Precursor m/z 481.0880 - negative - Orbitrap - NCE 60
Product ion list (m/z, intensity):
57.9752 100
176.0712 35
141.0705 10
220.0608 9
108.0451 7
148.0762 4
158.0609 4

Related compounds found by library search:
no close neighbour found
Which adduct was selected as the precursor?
[M-H]-
Formula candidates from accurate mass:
C19H25ClF6OS2 (+2.7 ppm), C24H22N2O5S2 (-3.6 ppm), C18H21F3N2O8S (-3.7 ppm), C16H24Cl2F4N4O2S (+4.1 ppm), C19H22N4O7S2 (+4.7 ppm); 244 CHNOPSFCl formulas within 5 ppm
Proposed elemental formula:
C24H22N2O5S2
Can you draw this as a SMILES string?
CC(=Cc1ccccc1)C=C1SC(=S)N(CCCC(=O)Nc2ccc(C(=O)O)c(O)c2)C1=O
